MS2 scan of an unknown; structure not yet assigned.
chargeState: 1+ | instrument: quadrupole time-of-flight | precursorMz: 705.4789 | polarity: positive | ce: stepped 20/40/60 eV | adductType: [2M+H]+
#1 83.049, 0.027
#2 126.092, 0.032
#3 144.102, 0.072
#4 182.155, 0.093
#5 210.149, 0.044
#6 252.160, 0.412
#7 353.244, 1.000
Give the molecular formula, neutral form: C19H32N2O4
In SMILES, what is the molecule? CC(C)(C)C(=O)NC1CCC(C(=O)N2CCOC3(CCOC3)C2)CC1
